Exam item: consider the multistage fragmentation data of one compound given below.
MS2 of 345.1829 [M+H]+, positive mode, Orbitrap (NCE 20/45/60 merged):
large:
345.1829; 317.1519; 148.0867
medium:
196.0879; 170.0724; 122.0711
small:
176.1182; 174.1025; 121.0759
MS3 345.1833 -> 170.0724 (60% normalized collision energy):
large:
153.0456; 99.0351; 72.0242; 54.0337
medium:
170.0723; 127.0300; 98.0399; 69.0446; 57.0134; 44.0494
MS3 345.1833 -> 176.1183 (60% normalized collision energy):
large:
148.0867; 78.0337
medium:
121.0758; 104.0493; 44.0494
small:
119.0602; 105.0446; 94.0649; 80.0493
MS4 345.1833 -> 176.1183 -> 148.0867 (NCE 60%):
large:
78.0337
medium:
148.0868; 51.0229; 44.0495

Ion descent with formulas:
C17H22FN6O+ -(C10H13N3)-> C7H9FN3O+
C17H22FN6O+ -(C7H8FN3O)-> C10H14N3+ -(C2H4)-> C8H10N3+
- Composition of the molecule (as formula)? C17H21FN6O
- Resolved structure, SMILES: Cc1nc(N2CCN(c3cc(C4CCC4)ncn3)CC2)[nH]c(=O)c1F
